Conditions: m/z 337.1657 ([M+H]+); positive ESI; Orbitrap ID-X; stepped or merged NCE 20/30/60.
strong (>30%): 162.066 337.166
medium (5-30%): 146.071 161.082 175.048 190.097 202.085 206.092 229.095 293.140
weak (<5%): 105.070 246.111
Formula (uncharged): C19H20N4O2. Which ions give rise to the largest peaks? 202.085 C10H10N4O+, 162.066 C8H8N3O+, 146.071 C8H8N3+. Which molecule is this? 4-{4-[5-(2-PHENYLETHYL)-1,2,4-OXADIAZOL-3-YL]PYRIDIN-2-YL}MORPHOLINE. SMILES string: c1ccc(CCc2nc(-c3ccnc(N4CCOCC4)c3)no2)cc1.
